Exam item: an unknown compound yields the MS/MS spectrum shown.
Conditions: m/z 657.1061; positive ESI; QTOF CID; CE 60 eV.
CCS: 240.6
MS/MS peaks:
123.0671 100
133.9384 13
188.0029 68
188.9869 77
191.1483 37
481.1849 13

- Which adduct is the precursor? [2M+H]+
- What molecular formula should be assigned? C13H14Cl2N4O2
- Give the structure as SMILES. Cc1n[nH]c(CC(=O)NC(CO)c2c(Cl)cccc2Cl)n1
